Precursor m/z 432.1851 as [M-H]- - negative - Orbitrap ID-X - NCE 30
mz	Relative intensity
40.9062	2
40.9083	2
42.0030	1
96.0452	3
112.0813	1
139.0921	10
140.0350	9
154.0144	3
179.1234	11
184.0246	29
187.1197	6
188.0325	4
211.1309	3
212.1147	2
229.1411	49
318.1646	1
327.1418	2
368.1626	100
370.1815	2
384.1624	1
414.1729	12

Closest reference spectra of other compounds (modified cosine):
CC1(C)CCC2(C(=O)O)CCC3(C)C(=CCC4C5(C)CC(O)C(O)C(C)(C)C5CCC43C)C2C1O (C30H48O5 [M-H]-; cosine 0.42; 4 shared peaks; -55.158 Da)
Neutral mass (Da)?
433.1921
Top-ranked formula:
C15H27N7O8
MS2 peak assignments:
414.1729 C15H24N7O7-, 229.1411 C8H17N6O2-, 184.0246 C7H6NO5-, 140.0350 C6H6NO3-, 96.0452 C5H6NO-
Loss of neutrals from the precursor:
H2O (water) to 414.1729
Class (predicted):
Carboxylic acids and derivatives / Amino acids, peptides, and analogues
Enter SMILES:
NC(N)=NCCCC(N)C(=O)NCC(=O)NC(CC(=O)O)C(=O)NC(CO)C(=O)O
What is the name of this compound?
Arg-gly-asp-ser
